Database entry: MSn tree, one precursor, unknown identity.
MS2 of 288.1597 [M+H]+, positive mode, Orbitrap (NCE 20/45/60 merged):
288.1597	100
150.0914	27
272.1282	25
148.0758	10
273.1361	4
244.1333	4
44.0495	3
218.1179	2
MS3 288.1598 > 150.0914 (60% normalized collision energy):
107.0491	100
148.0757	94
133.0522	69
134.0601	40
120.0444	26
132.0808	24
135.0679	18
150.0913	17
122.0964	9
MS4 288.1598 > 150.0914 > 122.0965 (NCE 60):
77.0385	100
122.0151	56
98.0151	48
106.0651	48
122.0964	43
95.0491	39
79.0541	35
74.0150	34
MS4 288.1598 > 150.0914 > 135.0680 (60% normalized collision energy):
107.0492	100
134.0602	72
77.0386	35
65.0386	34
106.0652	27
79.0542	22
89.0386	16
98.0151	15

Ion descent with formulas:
C17H22NO3+ -(C8H10O2)-> C9H12NO+ -(CO)-> C8H12N+
C17H22NO3+ -(C8H10O2)-> C9H12NO+ -(CH3)-> C8H9NO+
FORMULA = C17H21NO3
SMILES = COc1ccc(C23CCC(=O)C=C2N(C)CC3)cc1OC
NAME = D7-Mesembrenone
